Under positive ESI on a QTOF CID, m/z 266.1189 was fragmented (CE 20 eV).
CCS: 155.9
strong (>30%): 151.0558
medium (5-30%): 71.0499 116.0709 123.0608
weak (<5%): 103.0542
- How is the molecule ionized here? [M+H]+
- From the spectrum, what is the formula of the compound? C14H16FNO3
- Enter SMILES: O=C(NC1CCOc2c(F)cccc21)C1CCCO1
- Identified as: (2S)-N-[(4S)-8-fluoro-3,4-dihydro-2H-1-benzopyran-4-yl]oxolane-2-carboxamide
